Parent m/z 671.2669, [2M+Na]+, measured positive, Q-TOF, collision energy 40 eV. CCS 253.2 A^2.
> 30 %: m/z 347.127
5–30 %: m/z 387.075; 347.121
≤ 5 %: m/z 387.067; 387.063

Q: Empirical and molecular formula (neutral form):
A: C18H17FN4O
